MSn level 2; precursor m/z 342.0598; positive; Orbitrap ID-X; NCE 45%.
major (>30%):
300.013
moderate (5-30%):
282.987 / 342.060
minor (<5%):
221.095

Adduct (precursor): [M+H]+
Neutral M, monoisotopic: 341.0528
Elemental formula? C17H16BrN3
Precursor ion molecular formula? C17H17BrN3+
Fragment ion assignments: 300.013 C14H11BrN3+, 282.987 C14H8BrN2+
Precursor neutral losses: C3H6 (propene) to 300.013
Any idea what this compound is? 2-(4-bromophenyl)-N-isopropyl-4-quinazolinamine
Proposed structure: CC(C)Nc1nc(-c2ccc(Br)cc2)nc2ccccc12
